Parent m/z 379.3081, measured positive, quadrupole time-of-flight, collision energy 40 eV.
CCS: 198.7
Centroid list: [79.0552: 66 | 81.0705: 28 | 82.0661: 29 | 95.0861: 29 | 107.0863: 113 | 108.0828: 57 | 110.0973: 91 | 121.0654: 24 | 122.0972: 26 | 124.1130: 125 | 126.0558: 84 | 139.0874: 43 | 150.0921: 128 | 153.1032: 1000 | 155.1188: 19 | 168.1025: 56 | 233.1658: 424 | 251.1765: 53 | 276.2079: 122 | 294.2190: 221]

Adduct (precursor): [M+H]+
Identify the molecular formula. C21H38N4O2
Write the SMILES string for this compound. CN1CCC(CNC(=O)N2CCC(O)(C3CC3)CC2)(N2CCCCC2)CC1
